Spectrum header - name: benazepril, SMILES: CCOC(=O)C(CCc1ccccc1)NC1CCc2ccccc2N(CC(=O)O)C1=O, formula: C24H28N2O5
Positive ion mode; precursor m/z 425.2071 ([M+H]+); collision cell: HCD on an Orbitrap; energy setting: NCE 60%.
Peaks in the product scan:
(190.087 : 100) <C11H12NO2+>
(118.065 : 79) <C8H8N+>
(91.054 : 49) <C7H7+>
(144.081 : 32) <C10H10N+>
(131.073 : 30) <C9H9N+>
(117.070 : 21) <C9H9+>
(130.065 : 19) <C9H8N+>
(164.071 : 16) <C9H10NO2+>
(162.091 : 15) <C10H12NO+>
(146.097 : 12) <C10H12N+>
(132.081 : 6) <C9H10N+>
(120.081 : 3) <C8H10N+>
